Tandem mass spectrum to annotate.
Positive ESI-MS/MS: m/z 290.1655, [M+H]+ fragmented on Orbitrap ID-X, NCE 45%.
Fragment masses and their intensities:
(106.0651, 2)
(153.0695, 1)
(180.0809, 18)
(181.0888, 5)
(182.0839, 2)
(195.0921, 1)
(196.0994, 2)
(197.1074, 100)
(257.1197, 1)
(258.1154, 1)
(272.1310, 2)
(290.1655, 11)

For [M+H]+ the neutral molecule weighs 290.1655 - 1.0073 = 289.1582.
Note: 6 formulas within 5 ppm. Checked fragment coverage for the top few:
C19H19N3 +1.1 ppm, 99%
C11H20F5N3 +1.7 ppm, 3%
C9H17F2N9 +2.5 ppm, 99%
C16H20FN3O -2.8 ppm, 83%
C11H23N5O2S +3.4 ppm, 6%
Rather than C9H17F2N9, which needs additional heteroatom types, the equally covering C19H19N3 is selected (+1.1 ppm, RDBE 12).
Fragment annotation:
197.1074 C13H13N2+, loss of C6H7N
181.0888 C13H11N+, loss of C6H9N2
180.0809 C13H10N+, loss of C6H10N2
Our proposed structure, Nc1ccc(C(c2ccc(N)cc2)c2ccc(N)cc2)cc1, matches the formula C19H19N3.
